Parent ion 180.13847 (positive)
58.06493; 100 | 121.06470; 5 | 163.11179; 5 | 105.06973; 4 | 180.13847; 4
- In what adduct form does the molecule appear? [M+H]+
- Formulas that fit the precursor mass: C11H17NO (+1.0 ppm)
- MolecularFormula: C11H17NO
- Which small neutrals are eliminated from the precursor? H3N (ammonia) to 163.11179
- Compound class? Benzenoids / Phenol ethers
- Annotated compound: Mexiletine
- Putative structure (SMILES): Cc1cccc(C)c1OCC(C)N
- Which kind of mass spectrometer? Orbitrap ID-X
- Energy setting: 20% (normalized)
